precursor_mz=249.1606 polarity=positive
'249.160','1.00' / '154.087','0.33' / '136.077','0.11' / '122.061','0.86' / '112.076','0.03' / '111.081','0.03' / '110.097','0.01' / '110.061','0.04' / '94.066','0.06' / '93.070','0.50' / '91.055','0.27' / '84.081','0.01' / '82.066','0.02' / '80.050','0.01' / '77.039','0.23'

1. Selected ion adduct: [M+H]+
2. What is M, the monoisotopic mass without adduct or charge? 248.1525
3. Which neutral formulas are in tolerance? C14H20N2O2 (+3.4 ppm), C13H25ClO2 (-4.0 ppm), C9H21ClN6 (+6.9 ppm); 7 CHNOPSFCl formulas within 10 ppm
4. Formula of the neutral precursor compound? C14H20N2O2
5. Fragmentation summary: 154.087 C8H12NO2+; 122.061 C7H8NO+; 93.070 C7H9+; 91.055 C7H7+; 77.039 C6H5+
6. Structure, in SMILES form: Cn1c(C)ccc1C(=O)N1C2CCC1CC(O)C2
7. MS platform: Bruker timsTOF Pro 2
8. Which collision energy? stepped 20/40/60 eV
9. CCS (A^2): 155.5
